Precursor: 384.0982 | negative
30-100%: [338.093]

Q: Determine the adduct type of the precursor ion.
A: [M+HCOO]-
Q: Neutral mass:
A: 339.1001
Q: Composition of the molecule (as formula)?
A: C13H17N5O4S
Q: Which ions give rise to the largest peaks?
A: 338.093 C13H16N5O4S-
Q: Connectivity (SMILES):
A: CC1CN(C(=O)c2cnc3[nH]c(=O)[nH]c3c2)CCN1S(C)(=O)=O
Q: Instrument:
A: Orbitrap ID-X
Q: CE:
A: 15% (normalized)
